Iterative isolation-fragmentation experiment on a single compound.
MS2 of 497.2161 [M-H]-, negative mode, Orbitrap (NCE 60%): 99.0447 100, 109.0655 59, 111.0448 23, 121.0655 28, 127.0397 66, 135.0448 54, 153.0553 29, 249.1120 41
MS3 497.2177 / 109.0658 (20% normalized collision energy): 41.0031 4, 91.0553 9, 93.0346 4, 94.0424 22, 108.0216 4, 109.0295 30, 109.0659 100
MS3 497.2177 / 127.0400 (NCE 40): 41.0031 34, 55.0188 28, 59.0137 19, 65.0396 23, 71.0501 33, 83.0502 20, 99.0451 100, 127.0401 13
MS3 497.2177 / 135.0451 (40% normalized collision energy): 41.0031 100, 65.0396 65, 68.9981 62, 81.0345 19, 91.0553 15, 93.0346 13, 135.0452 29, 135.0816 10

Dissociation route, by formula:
C28H33O8-, minus C21H24O7 gives C7H9O-
C28H33O8-, minus C22H26O5 gives C6H7O3-
C28H33O8-, minus C20H26O6 gives C8H7O2-
FORMULA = C28H34O8
CLASS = Organoheterocyclic compounds > Dihydrofurans
NP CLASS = Polyketides > Aromatic polyketides > Sorbicilinoids
SMILES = CC=CC=CC(O)=C1C(=O)C2(C)C(=O)C(C)(O)C1C(C1(C)OC(=O)C(C)=C1O)C2C(=O)CCC=CC
NAME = Dihydrotrichotetronine
